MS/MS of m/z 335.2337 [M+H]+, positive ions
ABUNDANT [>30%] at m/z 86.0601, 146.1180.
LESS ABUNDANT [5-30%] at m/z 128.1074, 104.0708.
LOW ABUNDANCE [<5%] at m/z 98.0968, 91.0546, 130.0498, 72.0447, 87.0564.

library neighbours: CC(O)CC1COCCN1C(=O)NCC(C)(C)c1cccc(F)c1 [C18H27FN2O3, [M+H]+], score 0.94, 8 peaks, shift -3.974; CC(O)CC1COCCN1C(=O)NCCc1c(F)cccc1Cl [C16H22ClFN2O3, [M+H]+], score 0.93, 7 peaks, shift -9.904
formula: C19H30N2O3
fragments: 146.1180 C7H16NO2+; 128.1074 C7H14NO+; 98.0968 C6H12N+; 91.0546 C7H7+; 86.0601 C4H8NO+
smiles: N(CC(C)(C)Cc1ccccc1)C(=O)N1CCOCC1CC(C)O
name: N-(2,2-dimethyl-3-phenylpropyl)-3-(2-hydroxypropyl)morpholine-4-carboxamide
instrument: Bruker timsTOF Pro 2
collision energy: 40 eV
ccs: 177.2
